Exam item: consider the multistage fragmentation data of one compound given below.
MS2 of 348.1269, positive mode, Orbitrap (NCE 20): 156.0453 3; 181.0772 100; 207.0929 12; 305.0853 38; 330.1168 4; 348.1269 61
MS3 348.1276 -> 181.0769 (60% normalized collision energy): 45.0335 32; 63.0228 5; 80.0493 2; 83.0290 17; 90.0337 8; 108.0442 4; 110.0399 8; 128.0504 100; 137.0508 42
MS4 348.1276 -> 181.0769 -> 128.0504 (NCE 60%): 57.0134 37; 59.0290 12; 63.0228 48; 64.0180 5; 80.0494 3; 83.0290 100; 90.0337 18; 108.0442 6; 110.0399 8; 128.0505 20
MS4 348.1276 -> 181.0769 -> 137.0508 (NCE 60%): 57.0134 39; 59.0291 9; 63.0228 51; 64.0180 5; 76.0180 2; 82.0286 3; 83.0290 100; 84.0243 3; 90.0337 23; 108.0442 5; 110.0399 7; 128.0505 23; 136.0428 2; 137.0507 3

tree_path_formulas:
C18H20ClFN3O+ -(C9H10ClN)-> C9H10FN2O+ -(C2H4O)-> C7H6FN2+
How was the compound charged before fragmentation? [M+H]+. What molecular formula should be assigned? C18H19ClFN3O. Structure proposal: Cc1cc(C(=O)N2CCN(c3cc(Cl)ccc3C)CC2)ncc1F.
